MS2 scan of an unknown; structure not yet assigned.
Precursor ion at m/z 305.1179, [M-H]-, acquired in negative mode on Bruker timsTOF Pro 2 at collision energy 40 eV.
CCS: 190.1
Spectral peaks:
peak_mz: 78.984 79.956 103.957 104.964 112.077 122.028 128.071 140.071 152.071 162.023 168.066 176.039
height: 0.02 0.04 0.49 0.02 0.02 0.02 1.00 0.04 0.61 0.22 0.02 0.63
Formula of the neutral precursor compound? C12H22N2O5S
Top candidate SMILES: S(=O)(=O)(CC(=O)N1CCCC(C(=O)O)C1)N(CC)CC
